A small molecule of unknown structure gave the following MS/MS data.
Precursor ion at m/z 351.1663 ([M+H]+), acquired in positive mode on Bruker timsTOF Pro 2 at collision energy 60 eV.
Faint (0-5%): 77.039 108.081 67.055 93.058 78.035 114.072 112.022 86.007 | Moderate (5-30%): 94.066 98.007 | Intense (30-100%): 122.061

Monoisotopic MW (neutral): 350.1577. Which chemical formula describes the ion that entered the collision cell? C17H24FN4OS+. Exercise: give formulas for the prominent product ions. 122.061 C7H8NO+. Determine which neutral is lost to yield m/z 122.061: C10H16FN3S. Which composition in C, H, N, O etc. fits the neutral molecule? C17H23FN4OS. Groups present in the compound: amide, tertiary amine, pyrrolidine, thiazole. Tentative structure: Cc1ccc(C(=O)N(C)CC2CC(F)CN2Cc2nccs2)n1C.
